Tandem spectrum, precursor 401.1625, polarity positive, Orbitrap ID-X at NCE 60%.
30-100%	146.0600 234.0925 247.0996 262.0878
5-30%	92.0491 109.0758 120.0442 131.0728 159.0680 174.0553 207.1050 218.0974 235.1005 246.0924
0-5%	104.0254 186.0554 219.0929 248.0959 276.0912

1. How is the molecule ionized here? [M+H]+
2. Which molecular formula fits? C23H20N4O3
3. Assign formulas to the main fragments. 262.0878 C17H12NO2+, 218.0974 C16H12N+, 146.0600 C9H8NO+
4. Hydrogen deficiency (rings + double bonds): 16
5. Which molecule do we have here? BoNT-IN-1
6. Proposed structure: Cc1ccnc(NC(c2ccccc2[N+](=O)[O-])c2ccc3ccc(C)nc3c2O)c1
